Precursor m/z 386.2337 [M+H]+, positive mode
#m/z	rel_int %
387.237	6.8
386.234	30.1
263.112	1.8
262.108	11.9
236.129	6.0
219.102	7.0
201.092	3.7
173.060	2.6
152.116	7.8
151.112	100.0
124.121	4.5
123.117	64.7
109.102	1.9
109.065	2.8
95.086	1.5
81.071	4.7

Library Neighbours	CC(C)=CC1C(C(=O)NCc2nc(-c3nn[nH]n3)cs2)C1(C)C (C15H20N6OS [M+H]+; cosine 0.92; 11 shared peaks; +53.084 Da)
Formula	C23H31NO4
Smiles	CC(C)=CC1C(C(=O)NCC2(c3ccc4c(c3)OCO4)CCOCC2)C1(C)C
Instrument	Bruker timsTOF Pro 2
Collision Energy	20 eV
Ccs	198.7
